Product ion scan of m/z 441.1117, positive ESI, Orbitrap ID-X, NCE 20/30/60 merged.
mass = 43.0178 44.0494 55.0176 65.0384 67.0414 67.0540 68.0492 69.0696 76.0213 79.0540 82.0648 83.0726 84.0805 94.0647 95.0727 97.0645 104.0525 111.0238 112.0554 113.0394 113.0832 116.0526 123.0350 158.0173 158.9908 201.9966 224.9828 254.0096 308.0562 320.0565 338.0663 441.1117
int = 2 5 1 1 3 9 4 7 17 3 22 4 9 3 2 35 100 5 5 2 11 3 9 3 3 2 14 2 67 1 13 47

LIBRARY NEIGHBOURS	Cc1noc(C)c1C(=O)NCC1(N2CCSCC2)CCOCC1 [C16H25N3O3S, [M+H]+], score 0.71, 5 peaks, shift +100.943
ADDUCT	[M+H]+
NEUTRAL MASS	440.1051
FORMULA	C17H23F3N2O4S2
SMILES	O=S(=O)(NCC1(N2CCSCC2)CCOCC1)c1ccccc1OC(F)(F)F
